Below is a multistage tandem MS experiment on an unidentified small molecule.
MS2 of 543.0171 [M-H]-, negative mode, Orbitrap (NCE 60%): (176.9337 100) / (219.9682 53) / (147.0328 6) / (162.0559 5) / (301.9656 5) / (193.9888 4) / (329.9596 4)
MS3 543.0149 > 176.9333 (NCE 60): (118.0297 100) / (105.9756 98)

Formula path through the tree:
C23H16Cl2F3N2O4S- -(C17H13F3N2O4)-> C6H3Cl2S-
Formula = C23H17Cl2F3N2O4S
Smiles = COc1cc2c(cc1OC)CN(C(=O)c1c(Sc3c(Cl)cccc3Cl)cc(C(F)(F)F)[nH]c1=O)C2
